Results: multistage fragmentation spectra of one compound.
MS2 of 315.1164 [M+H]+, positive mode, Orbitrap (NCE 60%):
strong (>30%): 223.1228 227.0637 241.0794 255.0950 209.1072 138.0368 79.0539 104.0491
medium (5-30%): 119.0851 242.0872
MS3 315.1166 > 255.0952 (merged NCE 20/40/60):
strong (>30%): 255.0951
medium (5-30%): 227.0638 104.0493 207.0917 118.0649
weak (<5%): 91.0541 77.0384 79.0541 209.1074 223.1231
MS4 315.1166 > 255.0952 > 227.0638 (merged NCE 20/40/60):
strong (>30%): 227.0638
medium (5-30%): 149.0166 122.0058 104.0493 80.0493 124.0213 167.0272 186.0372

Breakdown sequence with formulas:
C17H19N2O2S+ -(C2H4O2)-> C15H15N2S+ -(C2H4)-> C13H11N2S+
Q: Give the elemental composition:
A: C17H18N2O2S
Q: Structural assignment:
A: COC(=O)CSc1nc(-c2ccccc2)nc2c1CCCC2
